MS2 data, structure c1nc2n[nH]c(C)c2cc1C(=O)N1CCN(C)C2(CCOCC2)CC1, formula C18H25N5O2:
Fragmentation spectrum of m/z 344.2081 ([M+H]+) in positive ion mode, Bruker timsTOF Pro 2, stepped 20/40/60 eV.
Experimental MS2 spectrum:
strong (>30%): 160.0513 203.0934 217.1090 344.2088
medium (5-30%): 81.0706 105.0453 132.0559 234.1355 246.1355 313.1665
weak (<5%): 79.0551
Ion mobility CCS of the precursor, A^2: 184.6
